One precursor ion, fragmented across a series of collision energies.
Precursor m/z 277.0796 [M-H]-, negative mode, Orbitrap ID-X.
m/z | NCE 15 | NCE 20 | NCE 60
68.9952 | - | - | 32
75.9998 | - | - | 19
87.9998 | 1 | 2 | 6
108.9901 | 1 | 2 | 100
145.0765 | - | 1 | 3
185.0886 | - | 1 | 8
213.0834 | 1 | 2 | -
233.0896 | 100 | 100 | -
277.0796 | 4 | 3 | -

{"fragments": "233.0896 C10H12F3N2O-, 68.9952 CF3-", "formula": "C11H13F3N2O3", "smiles": "CC1CCCN(c2nc(C(F)(F)F)c(C(=O)O)o2)C1"}
